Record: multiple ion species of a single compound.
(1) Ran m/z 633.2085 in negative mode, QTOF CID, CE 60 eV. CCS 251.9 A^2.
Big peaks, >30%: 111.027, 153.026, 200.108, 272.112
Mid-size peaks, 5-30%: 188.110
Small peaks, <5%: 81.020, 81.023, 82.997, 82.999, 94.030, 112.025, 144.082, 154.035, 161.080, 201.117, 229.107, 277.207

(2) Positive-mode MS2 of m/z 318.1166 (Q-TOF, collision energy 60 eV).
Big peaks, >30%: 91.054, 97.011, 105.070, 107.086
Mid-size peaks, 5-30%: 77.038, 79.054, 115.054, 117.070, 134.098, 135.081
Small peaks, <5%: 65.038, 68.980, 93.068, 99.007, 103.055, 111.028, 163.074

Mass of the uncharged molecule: 317.1079 from 633.2085 as [2M-H]-; 317.1093 from 318.1166 as [M+H]+.
Formula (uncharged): C17H19NO3S. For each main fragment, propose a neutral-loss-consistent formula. from the [2M-H]- precursor, 272.112 C16H18NOS-, 200.108 C13H14NO-, 188.110 C12H14NO-, 153.026 C7H7NOS-, 111.027 C6H7S-. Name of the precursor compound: 2-(3,4-dimethylphenyl)-2-[3-(thiophen-2-yl)propanamido]acetic acid. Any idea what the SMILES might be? c1ccc(CCC(=O)NC(C(=O)O)c2ccc(C)c(C)c2)s1.
